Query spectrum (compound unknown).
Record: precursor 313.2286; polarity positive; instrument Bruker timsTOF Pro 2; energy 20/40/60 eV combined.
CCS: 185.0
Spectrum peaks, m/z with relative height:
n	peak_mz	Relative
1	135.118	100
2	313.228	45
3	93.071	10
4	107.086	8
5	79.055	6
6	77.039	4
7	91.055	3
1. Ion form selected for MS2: [M+H]+
2. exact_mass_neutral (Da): 312.2202
3. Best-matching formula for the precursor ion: C20H29N2O+
4. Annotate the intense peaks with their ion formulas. 135.118 C10H15+; 107.086 C8H11+; 93.071 C7H9+; 79.055 C6H7+; 77.039 C6H5+
5. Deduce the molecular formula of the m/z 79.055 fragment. C6H7+
6. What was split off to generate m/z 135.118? C10H14N2O
7. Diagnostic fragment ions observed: 91.055 = benzyl/tropylium, 77.039 = phenyl
8. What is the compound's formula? C20H28N2O
9. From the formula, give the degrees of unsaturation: 8
10. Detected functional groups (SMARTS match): amide; secondary amine; benzene ring
11. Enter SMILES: C12CC3CC(C1)CC(NCC(=O)NCc1ccc(C)cc1)(C3)C2
